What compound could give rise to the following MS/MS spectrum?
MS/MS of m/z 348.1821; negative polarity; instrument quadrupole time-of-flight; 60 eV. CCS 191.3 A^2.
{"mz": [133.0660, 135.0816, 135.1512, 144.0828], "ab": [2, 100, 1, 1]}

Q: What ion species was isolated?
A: [M-H]-
Q: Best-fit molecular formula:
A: C19H27NO5
Q: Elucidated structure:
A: Cc1cc(C)c(OCC(=O)N(CCC(=O)O)C2CCOCC2)c(C)c1
